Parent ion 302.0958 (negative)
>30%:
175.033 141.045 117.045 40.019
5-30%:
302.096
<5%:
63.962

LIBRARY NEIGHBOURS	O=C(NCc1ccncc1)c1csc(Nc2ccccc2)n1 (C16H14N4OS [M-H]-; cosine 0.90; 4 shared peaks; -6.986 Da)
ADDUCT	[M-H]-
FORMULA	C15H17N3O2S
FRAGMENTS	175.033 C9H7N2S-, 40.019 C2H2N-
SMILES	c1(Nc2nc(C(=O)NCC3CCCO3)cs2)ccccc1
INSTRUMENT	Orbitrap ID-X
COLLISION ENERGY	45% (normalized)
